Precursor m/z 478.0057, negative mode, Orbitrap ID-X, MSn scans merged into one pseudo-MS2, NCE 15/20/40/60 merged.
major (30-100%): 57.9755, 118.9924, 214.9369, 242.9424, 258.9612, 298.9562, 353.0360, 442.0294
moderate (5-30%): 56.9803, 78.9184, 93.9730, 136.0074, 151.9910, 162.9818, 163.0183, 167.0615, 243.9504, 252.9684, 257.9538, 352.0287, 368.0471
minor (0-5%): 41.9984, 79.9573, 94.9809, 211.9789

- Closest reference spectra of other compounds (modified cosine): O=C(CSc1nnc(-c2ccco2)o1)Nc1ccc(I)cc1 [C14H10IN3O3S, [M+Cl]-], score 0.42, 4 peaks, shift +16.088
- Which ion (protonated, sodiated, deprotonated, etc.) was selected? [M+Cl]-
- What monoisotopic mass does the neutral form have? 443.0374
- What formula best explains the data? C20H15Cl2N5OS
- What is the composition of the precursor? C20H15Cl3N5OS-
- Major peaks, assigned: 442.0294 C20H14Cl2N5OS-, 298.9562 C10H5Cl2N4OS-, 258.9612 C8H5Cl2N4S-, 243.9504 C8H4Cl2N3S-, 211.9789 C8H4Cl2N3-, 57.9755 CNS-, 56.9803 C2HS-, 41.9984 CNO-
- Any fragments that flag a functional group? 41.9984 = cyanate
- List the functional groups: amide, thioether, benzene ring, aryl chloride
- Name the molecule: 2-{[4-amino-5-(3,4-dichlorophenyl)-4H-1,2,4-triazol-3-yl]sulfanyl}-N-(naphthalen-2-yl)acetamide
- Proposed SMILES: Nn1c(SCC(=O)Nc2ccc3ccccc3c2)nnc1-c1ccc(Cl)c(Cl)c1
